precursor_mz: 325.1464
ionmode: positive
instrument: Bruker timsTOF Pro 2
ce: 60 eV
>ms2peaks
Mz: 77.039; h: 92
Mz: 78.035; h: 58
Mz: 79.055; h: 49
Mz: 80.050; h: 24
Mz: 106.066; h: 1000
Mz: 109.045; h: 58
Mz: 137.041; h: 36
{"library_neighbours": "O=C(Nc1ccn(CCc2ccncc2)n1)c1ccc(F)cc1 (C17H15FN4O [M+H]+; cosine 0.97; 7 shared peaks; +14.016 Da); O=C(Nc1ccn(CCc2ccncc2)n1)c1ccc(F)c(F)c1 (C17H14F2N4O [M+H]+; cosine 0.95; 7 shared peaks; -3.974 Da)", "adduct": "[M+H]+", "candidate_formulas": "C20H21ClN2 (-0.6 ppm), C18H17FN4O (+1.5 ppm), C7H20ClF3N8O (-2.9 ppm), C10H16N10O3 (-4.8 ppm), C9H20F4N4O4 (-9.1 ppm); 46 CHNOPSFCl formulas within 10 ppm", "formula": "C18H17FN4O", "precursor_ion": "C18H18FN4O+", "smiles": "c1cnccc1CCn1ccc(NC(=O)c2ccc(C)c(F)c2)n1"}
